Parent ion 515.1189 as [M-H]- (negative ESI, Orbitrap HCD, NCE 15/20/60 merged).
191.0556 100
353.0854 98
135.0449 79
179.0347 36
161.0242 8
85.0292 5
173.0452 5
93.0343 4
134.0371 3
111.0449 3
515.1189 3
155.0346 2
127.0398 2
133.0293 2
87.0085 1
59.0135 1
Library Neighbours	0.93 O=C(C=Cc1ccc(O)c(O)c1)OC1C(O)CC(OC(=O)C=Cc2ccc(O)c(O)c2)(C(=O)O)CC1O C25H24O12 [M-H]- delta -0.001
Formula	C25H24O12
Np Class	Shikimates and Phenylpropanoids > Phenylpropanoids (C6-C3)
Smiles	O=C(C=Cc1ccc(O)c(O)c1)OC1CC(O)(C(=O)O)CC(OC(=O)C=Cc2ccc(O)c(O)c2)C1O
Name	Dicaffeoylquinic acid
